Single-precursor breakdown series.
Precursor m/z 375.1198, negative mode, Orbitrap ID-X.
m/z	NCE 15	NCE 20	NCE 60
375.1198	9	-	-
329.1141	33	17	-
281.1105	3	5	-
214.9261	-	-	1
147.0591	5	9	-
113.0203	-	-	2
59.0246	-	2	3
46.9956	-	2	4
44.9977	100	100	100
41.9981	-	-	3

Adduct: [M+HCOO]-
Fragments: 329.1141 C15H19F2N2O2S-
Formula: C15H20F2N2O2S
Smiles: CSCC(C)NC(=O)NC1CCOC1c1ccc(F)c(F)c1
